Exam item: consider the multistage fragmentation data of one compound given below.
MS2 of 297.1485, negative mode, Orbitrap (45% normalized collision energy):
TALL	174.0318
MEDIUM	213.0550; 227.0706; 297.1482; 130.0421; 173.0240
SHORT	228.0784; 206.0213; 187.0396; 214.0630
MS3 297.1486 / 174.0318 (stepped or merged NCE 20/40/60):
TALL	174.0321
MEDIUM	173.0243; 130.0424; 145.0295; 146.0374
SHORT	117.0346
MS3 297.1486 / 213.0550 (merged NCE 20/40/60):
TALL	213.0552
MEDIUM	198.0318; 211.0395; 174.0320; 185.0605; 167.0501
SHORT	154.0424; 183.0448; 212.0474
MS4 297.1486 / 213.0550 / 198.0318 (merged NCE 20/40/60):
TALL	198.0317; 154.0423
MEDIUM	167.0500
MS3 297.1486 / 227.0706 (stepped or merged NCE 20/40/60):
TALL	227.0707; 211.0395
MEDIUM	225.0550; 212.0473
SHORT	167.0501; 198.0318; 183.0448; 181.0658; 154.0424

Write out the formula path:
C19H21O3-, minus C9H15 gives C10H6O3-
C19H21O3-, minus C6H12 gives C13H9O3-, minus CH3 gives C12H6O3-
C19H21O3-, minus C5H10 gives C14H11O3-
Ion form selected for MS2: [M-H]-
Top-ranked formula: C19H22O3
Can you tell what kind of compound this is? Lipids and lipid-like molecules > Prenol lipids > Terpene lactones
Can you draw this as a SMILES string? CC(C)=CCCC(C)=CCc1cc2ccc(=O)oc2cc1O
What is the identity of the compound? Ostruthin
